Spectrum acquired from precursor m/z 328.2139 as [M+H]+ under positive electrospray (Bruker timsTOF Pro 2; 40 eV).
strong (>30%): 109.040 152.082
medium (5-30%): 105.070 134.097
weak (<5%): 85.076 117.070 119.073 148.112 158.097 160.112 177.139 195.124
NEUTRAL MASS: 327.2059
PRECURSOR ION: C18H26N5O+
FRAGMENTS: 152.082 C7H10N3O+, 134.097 C9H12N+, 109.040 C5H5N2O+
FORMULA: C18H25N5O
RDBE: 9
GROUPS: amide; tertiary amine; benzene ring; piperazine; pyrazole
SMILES: CN1CCN(CCNC(=O)c2ccnn2C)C(c2ccccc2)C1
